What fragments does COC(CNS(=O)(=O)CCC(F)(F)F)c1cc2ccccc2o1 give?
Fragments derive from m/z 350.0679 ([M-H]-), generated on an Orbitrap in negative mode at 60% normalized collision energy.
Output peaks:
strong (>30%): 63.9621 [O2S-] 64.9699 [HO2S-]
medium (5-30%): 61.9703 [NOS-] 82.9606 117.0345 [C8H5O-] 131.0501 [C9H7O-] 146.0373 [C9H6O2-] 156.0455 [C10H6NO-] 158.0611 [C10H8NO-] 161.0607 [C10H9O2-] 177.0015 190.0873 [C11H12NO2-]
